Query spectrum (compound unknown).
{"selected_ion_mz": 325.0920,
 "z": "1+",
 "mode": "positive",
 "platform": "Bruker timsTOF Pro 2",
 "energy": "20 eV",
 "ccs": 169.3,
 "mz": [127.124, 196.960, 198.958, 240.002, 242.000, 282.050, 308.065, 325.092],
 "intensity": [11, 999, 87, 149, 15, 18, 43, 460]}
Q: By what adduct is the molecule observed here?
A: [M+H]+
Q: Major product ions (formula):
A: 308.065 C15H19BrNO+, 240.002 C10H11BrNO+, 196.960 C8H6BrO+
Q: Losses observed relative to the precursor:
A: H3N (ammonia) to 308.065
Q: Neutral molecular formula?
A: C15H21BrN2O
Q: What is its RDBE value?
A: 6
Q: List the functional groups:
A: amide; secondary amine; benzene ring; piperazine; aryl bromide
Q: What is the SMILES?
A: c1(C)ccc(C(=O)N2CCNC(C(C)C)C2)c(Br)c1
